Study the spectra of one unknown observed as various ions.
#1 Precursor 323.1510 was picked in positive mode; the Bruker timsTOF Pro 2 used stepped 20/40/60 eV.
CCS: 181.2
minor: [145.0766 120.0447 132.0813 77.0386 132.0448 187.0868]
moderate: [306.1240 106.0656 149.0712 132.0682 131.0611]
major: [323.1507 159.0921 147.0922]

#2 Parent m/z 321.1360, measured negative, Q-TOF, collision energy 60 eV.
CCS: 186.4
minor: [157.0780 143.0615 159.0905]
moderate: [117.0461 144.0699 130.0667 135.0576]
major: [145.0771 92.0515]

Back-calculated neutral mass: 322.1437 from 323.1510 as [M+H]+, 322.1433 from 321.1360 as [M-H]-.
{"formula": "C18H18N4O2", "fragments": "from the [M+H]+ precursor, 306.1240 C18H16N3O2+, 159.0921 C10H11N2+, 149.0712 C8H9N2O+, 147.0922 C9H11N2+, 106.0656 C7H8N+", "smiles": "C(N)(=O)c1ccc(NC(=O)Cn2cnc3cc(C)c(C)cc32)cc1"}
